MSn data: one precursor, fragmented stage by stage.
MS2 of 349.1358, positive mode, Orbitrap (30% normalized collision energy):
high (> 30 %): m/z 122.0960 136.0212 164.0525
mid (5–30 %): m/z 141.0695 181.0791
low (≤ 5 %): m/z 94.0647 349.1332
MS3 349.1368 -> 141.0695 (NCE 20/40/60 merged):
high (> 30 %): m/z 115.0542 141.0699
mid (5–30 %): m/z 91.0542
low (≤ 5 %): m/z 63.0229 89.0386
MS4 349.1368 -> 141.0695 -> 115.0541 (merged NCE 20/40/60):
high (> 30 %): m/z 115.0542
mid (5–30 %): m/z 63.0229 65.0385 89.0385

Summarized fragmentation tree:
C21H21N2OS+ -(C10H12N2OS)-> C11H9+ -(C2H2)-> C9H7+
Adduct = [M+H]+
Formula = C21H20N2OS
Smiles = CCN(C(=S)NC(=O)Cc1cccc2ccccc12)c1ccccc1
Name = N-ethyl-N'-(1-naphthylacetyl)-N-phenylthiourea
